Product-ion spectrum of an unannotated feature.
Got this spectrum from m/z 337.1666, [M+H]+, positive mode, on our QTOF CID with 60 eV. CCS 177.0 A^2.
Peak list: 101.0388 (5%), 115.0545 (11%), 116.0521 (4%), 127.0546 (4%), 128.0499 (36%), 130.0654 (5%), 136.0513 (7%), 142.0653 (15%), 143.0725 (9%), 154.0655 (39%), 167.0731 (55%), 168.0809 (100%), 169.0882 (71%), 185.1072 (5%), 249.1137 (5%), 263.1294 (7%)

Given [M+H]+, one obtains M = 337.1666 - 1.0073 = 336.1593 Da.
Accurate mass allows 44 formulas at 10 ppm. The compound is C19H20N4O2 (+2.1 ppm, 12 rings plus double bonds).
What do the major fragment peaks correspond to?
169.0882 C12H11N+, loss of C7H10N3O2
168.0809 C12H10N+, loss of C7H11N3O2
167.0731 C12H9N+, loss of C7H12N3O2
154.0655 C11H8N+, loss of C8H13N3O2
143.0725 C10H9N+, loss of C9H12N3O2
142.0653 C10H8N+, loss of C9H13N3O2
128.0499 C9H6N+, loss of C10H15N3O2
All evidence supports C19H20N4O2 with the connectivity COCCn1ccc(NC(=O)c2cc(C3CC3)nc3ccccc23)n1.
